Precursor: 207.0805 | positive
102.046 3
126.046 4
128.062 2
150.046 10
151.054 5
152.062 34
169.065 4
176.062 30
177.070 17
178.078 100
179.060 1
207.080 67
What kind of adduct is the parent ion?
[M+H-H2O]+
MolecularFormula:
C15H12O2
MS2 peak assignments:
178.078 C14H10+; 177.070 C14H9+
Identify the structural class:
Phenylpropanoids and polyketides > Linear 1,3-diarylpropanoids
Natural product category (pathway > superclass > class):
Shikimates and Phenylpropanoids; Flavonoids; Chalcones
Candidate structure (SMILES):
c1ccc(C=CC(=O)c2ccccc2O)cc1
What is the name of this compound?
2'-Hydroxychalcone
What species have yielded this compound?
Cryptocarya concinna
MS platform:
Orbitrap ID-X, MSn scans merged into one pseudo-MS2
Energy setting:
NCE 20/40/60/75 merged
